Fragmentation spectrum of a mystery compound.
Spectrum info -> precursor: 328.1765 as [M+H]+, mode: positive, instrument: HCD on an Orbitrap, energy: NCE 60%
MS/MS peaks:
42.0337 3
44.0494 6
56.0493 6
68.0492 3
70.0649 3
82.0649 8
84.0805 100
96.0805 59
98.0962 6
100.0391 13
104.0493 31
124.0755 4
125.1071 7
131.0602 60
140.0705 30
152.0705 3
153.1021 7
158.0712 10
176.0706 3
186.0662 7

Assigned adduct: [M+H]+. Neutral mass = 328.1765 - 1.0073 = 327.1692 Da.
Even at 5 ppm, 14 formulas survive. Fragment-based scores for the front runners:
C17H21N5O2 -0.9 ppm, 100%
C12H22ClN9 +1.7 ppm, 81%
C14H22FN5O3 -4.4 ppm, 96%
Final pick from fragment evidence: C17H21N5O2, at -0.9 ppm, RDBE 10.
Interpretation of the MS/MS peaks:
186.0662 C10H8N3O+, loss of C7H14N2O
158.0712 C9H8N3+, loss of C8H14N2O2
140.0705 C7H10NO2+, loss of C10H12N4
131.0602 C8H7N2+, loss of C9H15N3O2
125.1071 C7H13N2+, loss of C10H9N3O2
104.0493 C7H6N+, loss of C10H16N4O2
96.0805 C6H10N+, loss of C11H12N4O2
84.0805 C5H10N+, loss of C12H12N4O2; tetrahydropyridinium (piperidine type)
82.0649 C5H8N+, loss of C12H14N4O2
Structural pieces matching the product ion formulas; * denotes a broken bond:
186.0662 *C(=O)Cn1cnc(-c2ccccc2)n1
158.0712 *Cn1cnc(-c2ccccc2)n1
140.0705 *C(=O)C1CCCCN1C(*)=O
84.0805 *C1CCCCN1*
The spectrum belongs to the C17H21N5O2 compound CNC(=O)C1CCCCN1C(=O)Cn1cnc(-c2ccccc2)n1.
